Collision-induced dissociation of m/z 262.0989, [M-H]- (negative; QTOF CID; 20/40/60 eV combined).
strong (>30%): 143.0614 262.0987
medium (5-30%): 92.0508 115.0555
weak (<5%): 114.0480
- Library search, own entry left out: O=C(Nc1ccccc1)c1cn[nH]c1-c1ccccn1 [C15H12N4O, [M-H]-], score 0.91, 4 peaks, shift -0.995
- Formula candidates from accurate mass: C8H15ClFN7 (+0.1 ppm), C16H13N3O (+1.2 ppm), C8H14F5N3O (+1.8 ppm), C14H18NO2P (-5.1 ppm), C11H19FNO3P (-9.4 ppm); 15 CHNOPSFCl formulas within 10 ppm
- Which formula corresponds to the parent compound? C16H13N3O
- Which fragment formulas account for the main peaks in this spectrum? 143.0614 C9H7N2-; 92.0508 C6H6N-
- Name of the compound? N,3-diphenyl-1H-pyrazole-4-carboxamide
- Give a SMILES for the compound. O=C(Nc1ccccc1)c1c[nH]nc1-c1ccccc1
